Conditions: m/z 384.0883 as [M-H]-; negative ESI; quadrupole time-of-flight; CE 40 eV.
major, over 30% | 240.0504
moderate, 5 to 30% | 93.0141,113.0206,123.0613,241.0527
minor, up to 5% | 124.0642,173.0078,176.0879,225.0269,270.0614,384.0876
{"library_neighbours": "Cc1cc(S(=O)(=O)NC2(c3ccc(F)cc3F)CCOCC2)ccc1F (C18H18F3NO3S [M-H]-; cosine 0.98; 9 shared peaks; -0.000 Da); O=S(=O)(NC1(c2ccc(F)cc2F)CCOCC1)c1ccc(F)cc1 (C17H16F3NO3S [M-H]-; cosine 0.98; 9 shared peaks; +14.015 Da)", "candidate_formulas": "C18H18F3NO3S (-1.0 ppm), C9H23F3N5O2PS2 (-7.0 ppm), C12H21ClFN5O4S (-8.1 ppm), C10H21FN7O2PS2 (+9.3 ppm); 148 CHNOPSFCl formulas within 10 ppm", "formula": "C18H18F3NO3S", "fragments": "240.0504 C11H11FNO2S-, 113.0206 C6H3F2-, 93.0141 C6H2F-", "name": "N-[4-(2,4-difluorophenyl)oxan-4-yl]-4-fluoro-2-methylbenzene-1-sulfonamide", "smiles": "Cc1cc(F)ccc1S(=O)(=O)NC1(c2ccc(F)cc2F)CCOCC1"}
